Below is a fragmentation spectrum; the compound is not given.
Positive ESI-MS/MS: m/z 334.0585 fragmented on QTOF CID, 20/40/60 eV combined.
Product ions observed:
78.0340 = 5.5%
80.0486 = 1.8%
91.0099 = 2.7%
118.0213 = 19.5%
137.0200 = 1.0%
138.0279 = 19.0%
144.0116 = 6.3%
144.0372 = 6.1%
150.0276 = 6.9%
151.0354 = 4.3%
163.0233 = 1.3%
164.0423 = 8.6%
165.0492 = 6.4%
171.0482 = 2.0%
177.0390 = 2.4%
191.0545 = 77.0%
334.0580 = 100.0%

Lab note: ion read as [M+H]+, so M = 334.0585 - 1.0073 = 333.0512 Da.
Taking C11H10F3N5O2S from the 87 candidates at 10 ppm (+1.5 ppm error, RDBE 8).
Going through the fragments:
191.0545 C6H6F3N4+, loss of C5H5NO2S
164.0423 C5H5F3N3+, loss of C6H6N2O2S
150.0276 C4H3F3N3+, loss of C7H8N2O2S
138.0279 C3H3F3N3+, loss of C8H8N2O2S
118.0213 C3H2F2N3+, loss of C8H9FN2O2S
The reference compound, O=S(=O)(c1cccnc1)N1CCn2c(nnc2C(F)(F)F)C1, has the formula C11H10F3N5O2S.
